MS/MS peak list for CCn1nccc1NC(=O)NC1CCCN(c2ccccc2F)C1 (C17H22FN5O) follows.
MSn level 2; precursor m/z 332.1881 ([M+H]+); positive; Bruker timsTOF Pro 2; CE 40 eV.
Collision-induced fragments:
m/z: 178.103 138.067 110.035 150.072 112.088 84.057 122.041 221.109
relative abundance: 1.00 0.66 0.47 0.13 0.07 0.06 0.05 0.05
assignment: [C11H13FN+] [C6H8N3O+] [C4H4N3O+] [C9H9FN+] [C5H10N3+] [C3H6N3+] [C7H5FN+] [C12H14FN2O+]
CCS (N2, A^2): 184.6
